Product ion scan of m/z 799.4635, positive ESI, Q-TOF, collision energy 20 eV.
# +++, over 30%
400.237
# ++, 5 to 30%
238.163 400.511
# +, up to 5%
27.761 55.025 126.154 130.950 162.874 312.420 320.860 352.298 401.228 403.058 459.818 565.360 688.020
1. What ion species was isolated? [2M+H]+
2. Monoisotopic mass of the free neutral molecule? 399.2270
3. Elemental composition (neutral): C21H29N5O3
4. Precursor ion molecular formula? C42H59N10O6+
